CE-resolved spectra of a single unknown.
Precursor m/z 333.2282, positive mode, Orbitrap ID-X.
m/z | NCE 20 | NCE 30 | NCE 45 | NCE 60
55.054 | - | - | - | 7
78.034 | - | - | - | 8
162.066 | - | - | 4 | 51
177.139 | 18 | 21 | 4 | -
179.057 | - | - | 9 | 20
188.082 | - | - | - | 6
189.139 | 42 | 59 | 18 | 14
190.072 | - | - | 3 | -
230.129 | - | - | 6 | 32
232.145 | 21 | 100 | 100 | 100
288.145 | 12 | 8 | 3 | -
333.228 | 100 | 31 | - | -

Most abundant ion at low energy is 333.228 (C18H29N4O2+); at high energy it is 232.145 (C13H18N3O+).
By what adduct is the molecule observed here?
[M+H]+
Interpreted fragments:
232.145 C13H18N3O+; 230.129 C13H16N3O+; 189.139 C12H17N2+; 177.139 C11H17N2+; 162.066 C8H8N3O+
Neutral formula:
C18H28N4O2
Assigned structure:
CC1CCN(c2ccc(CNC(=O)N3CCC(O)CC3)cn2)CC1
